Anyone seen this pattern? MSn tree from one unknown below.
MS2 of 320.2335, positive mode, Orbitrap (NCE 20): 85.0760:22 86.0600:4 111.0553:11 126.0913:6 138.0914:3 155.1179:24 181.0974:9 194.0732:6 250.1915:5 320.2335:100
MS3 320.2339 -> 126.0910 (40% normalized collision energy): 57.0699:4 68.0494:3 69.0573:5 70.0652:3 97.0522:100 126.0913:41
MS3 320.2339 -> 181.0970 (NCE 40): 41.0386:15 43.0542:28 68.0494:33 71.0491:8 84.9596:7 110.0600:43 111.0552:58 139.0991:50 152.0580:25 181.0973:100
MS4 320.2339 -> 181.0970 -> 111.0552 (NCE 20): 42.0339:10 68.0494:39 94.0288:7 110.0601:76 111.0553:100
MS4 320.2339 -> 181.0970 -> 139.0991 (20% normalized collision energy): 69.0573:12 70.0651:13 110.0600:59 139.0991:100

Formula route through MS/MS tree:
C18H30N3O2+ -(C11H18N2O)-> C7H12NO+
C18H30N3O2+ -(C9H17N)-> C9H13N2O2+ -(C4H6O)-> C5H7N2O+
C18H30N3O2+ -(C9H17N)-> C9H13N2O2+ -(CNO)-> C8H13NO+
Q: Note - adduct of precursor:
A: [M+H]+
Q: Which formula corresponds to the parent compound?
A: C18H29N3O2
Q: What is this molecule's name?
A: 3-[(1R,2S)-2-cyclohexylcyclopropyl]-1-[(4-methyl-2-propyl-1,3-oxazol-5-yl)methyl]urea
Q: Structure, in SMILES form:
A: CCCc1nc(C)c(CNC(=O)NC2CC2C2CCCCC2)o1
